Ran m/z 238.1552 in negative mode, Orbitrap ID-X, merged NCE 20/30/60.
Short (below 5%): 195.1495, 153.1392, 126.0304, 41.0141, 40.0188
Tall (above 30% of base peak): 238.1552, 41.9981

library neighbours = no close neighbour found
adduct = [M-H]-
formula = C12H21N3O2
precursor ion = C12H20N3O2-
diagnostic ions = 41.9981 = cyanate
smiles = CCCCCCCCNc1cc(=O)[nH]c(=O)[nH]1
